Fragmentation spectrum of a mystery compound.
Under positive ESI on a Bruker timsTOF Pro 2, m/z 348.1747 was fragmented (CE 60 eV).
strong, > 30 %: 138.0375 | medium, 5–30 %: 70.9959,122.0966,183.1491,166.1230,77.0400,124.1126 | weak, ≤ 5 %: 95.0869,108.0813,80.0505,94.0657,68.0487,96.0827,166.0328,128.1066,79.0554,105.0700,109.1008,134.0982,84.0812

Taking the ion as [M+H]+, the neutral mass is 348.1747 - 1.0073 = 347.1674 Da.
51 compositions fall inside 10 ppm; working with C18H25N3O2S (+1.9 ppm; RDBE 8).
Reading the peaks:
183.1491 C10H19N2O+, loss of C8H7NOS
166.1230 C10H16NO+, loss of C8H10N2OS
138.0375 C7H8NS+, loss of C11H18N2O2
124.1126 C8H14N+, loss of C10H12N2O2S
122.0966 C8H12N+, loss of C10H14N2O2S
108.0813 C7H10N+, loss of C11H16N2O2S
95.0869 C7H11+, loss of C11H15N3O2S
80.0505 C5H6N+, loss of C13H20N2O2S
77.0400 C6H5+, loss of C12H21N3O2S
These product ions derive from O=C(Cc1csc(C2CC2)n1)N1CC2(CCNCC2)C2COCC21, molecular formula C18H25N3O2S.
